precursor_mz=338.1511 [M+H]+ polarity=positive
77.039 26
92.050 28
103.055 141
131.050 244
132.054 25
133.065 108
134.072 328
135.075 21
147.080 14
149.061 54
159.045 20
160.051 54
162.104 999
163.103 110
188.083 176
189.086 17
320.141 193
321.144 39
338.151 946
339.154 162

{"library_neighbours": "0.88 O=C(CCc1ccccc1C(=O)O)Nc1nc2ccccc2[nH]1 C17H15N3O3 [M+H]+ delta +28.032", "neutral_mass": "337.1426", "formula": "C19H19N3O3", "rdbe": "12", "smiles": "CCn1c(NC(=O)CCc2ccccc2C(=O)O)nc2ccccc21", "instrument": "Bruker timsTOF Pro 2", "collision_energy": "20/40/60 eV combined", "ccs": "178.2"}
